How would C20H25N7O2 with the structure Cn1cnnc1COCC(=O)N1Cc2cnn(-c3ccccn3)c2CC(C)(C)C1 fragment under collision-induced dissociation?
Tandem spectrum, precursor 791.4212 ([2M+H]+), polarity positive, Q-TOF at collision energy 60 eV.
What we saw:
96.057(0.19) (C4H6N3+);126.067(0.14) (C5H8N3O+);154.062(1.00) (C6H8N3O2+)
Ion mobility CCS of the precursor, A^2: 263.7
